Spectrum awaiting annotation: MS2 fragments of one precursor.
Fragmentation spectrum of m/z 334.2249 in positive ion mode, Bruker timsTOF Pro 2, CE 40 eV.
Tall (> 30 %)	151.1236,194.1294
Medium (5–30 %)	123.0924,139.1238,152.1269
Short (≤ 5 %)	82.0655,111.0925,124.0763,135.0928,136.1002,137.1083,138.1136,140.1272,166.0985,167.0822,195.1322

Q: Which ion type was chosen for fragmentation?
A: [M+H]+
Q: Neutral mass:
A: 333.2165
Q: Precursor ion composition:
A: C17H28N5O2+
Q: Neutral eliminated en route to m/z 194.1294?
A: C7H12N2O
Q: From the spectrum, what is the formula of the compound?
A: C17H27N5O2
Q: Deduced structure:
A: CCc1nn(C)c(CC)c1CNC(=O)NC(C)c1c(C)noc1C
